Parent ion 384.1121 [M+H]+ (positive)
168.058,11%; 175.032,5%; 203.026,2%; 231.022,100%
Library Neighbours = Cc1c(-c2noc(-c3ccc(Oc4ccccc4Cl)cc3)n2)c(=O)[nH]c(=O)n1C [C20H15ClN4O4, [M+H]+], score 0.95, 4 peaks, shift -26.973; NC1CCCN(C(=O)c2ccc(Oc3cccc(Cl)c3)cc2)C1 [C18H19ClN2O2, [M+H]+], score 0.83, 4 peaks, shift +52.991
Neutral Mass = 383.1037
Formula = C20H18ClN3O3
Precursor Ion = C20H19ClN3O3+
Rdbe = 13
Smiles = O=C(c1ccc(Oc2cccc(Cl)c2)cc1)N1CCCCC1c1ncon1
Instrument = Bruker timsTOF Pro 2
Collision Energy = 40 eV
Ccs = 194.2
